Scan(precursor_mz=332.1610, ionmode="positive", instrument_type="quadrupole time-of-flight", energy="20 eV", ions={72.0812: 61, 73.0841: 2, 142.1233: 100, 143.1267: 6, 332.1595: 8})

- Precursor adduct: [M+H]+
- Candidate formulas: C17H21N3O4 (+1.6 ppm), C10H18FN9O3 (+6.2 ppm), C15H20F3N3O2 (+8.9 ppm); 43 CHNOPSFCl formulas within 10 ppm
- Give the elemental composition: C17H21N3O4
- Fragment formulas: 142.1233 C8H16NO+; 72.0812 C4H10N+
- Determine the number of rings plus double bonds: 9
- Canonical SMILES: CCN(Cc1nc(-c2ccc3c(c2)OCO3)no1)CC1CCOC1
